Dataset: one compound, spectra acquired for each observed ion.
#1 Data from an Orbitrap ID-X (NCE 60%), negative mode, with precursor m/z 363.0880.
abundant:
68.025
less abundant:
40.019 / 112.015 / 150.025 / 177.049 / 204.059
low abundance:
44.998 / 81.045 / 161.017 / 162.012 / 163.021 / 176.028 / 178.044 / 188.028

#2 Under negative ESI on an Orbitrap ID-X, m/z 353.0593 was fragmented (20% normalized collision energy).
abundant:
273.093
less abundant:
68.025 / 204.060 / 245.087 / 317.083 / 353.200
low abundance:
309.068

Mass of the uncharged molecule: 318.0898 from 363.0880 as [M+HCOO]-, 318.0899 from 353.0593 as [M+Cl]-.
1. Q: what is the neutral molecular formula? C13H14N6O2S
2. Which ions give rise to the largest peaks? from the [M+Cl]- precursor, 317.083 C13H13N6O2S-; 273.093 C12H13N6S-; 204.060 C10H10N3S-; 68.025 C2H2N3-
3. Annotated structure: CCc1cc2c(NCCn3cc(C(=O)O)nn3)ncnc2s1
